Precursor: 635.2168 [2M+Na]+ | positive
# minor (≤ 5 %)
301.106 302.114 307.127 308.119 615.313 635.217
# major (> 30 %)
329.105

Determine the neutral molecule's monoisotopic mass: 306.1150. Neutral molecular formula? C14H18N4O2S. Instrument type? Bruker timsTOF Pro 2. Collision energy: 20 eV. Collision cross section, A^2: 234.2.
